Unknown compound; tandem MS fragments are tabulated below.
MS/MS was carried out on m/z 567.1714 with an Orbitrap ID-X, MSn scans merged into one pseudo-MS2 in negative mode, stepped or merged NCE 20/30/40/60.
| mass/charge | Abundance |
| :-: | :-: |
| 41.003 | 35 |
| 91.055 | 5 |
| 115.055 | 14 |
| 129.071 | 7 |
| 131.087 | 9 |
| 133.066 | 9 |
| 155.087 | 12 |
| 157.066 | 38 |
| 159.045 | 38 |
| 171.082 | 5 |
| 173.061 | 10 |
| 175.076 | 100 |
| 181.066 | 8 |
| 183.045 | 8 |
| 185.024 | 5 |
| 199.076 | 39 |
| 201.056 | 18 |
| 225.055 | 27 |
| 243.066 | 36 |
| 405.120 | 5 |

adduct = [M-H]-
formula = C26H32O14
name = Mulberroside A
smiles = OCC1OC(Oc2cc(O)cc(C=Cc3ccc(OC4OC(CO)C(O)C(O)C4O)cc3O)c2)C(O)C(O)C1O
